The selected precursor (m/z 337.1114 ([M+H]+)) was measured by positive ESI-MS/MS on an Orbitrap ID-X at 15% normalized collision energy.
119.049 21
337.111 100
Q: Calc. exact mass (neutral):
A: 336.1045
Q: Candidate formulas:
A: C18H16N4OS (-1.1 ppm), C15H14F2N4O3 (+2.2 ppm), C15H22F2O2S2 (+3.6 ppm); 38 CHNOPSFCl formulas within 5 ppm
Q: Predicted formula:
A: C18H16N4OS
Q: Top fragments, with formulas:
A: 119.049 C8H7O+
Q: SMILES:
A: Cc1ccc(C(=O)Nc2ccc(SCc3cccnc3)nn2)cc1
